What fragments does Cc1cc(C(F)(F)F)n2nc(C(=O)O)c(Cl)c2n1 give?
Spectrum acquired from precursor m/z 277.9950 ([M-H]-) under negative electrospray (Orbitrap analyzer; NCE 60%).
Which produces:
65.014,100
130.041,64 (C7H4N3-)
89.015,46
234.005,43 (C8H4ClF3N3-)
138.010,41
184.013,33 (C7HF3N3-)
